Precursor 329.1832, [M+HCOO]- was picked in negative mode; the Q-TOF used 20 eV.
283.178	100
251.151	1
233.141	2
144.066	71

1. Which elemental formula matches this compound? C13H24N4O3
2. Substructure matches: alcohol, methoxy, urea, pyrazole
3. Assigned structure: COCCC(CO)NC(=O)Nc1cnn(C(C)(C)C)c1
